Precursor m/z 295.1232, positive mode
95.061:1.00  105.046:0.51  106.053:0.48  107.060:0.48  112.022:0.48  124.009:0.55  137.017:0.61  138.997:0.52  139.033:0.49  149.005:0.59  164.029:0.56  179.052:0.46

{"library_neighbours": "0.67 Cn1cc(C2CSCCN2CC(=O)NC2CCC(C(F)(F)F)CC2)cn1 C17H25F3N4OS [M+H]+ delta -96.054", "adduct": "[M+H]+", "candidate_formulas": "C13H15F5N2 (+1.3 ppm), C13H18N4O2S (+3.0 ppm), C8H18F4N4OS (+7.4 ppm), C15H19ClN2O2 (+8.2 ppm), C10H22N4O2S2 (-8.5 ppm); 32 CHNOPSFCl formulas within 10 ppm", "formula": "C13H18N4O2S", "smiles": "CCCC(OC)C(=O)Nc1nc(-c2cnn(C)c2)cs1", "instrument": "Bruker timsTOF Pro 2", "collision_energy": "60 eV", "ccs": "172.0"}
